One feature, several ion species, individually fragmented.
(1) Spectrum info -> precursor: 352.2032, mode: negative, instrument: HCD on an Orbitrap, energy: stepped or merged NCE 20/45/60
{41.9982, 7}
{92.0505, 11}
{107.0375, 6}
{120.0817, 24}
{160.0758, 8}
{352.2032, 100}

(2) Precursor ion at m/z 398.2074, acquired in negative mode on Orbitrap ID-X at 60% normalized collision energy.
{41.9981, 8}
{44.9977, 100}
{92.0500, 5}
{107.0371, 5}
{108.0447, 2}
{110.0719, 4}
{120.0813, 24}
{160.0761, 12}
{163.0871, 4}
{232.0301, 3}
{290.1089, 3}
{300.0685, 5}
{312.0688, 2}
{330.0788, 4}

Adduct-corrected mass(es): 353.2105 from 352.2032 as [M-H]-, 353.2092 from 398.2074 as [M+HCOO]-.
{"formula": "C21H27N3O2", "fragments": "from the [M+HCOO]- precursor, 160.0761 C10H10NO-; 120.0813 C8H10N-; 107.0371 C6H5NO-; 92.0500 C6H6N-; 41.9981 CNO-", "smiles": "COc1ccccc1N1CCC(CNC(=O)c2cc3c([nH]2)CCCC3)C1"}
